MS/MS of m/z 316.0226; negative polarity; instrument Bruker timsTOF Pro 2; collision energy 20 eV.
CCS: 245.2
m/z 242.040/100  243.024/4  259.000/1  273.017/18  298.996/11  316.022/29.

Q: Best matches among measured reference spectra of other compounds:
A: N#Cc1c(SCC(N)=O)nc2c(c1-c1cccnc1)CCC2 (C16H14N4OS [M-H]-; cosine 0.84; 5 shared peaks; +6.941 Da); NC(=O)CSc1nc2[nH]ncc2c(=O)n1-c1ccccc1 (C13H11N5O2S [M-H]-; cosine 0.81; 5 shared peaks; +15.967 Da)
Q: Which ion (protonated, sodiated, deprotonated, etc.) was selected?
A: [M-H]-
Q: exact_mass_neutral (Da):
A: 317.0293
Q: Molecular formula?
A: C14H11N3O2S2
Q: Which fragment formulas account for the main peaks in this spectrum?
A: 298.996 C14H7N2O2S2-; 273.017 C13H9N2OS2-
Q: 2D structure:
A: NC(=O)CSc1nc(O)c2c(-c3ccccc3)csc2n1
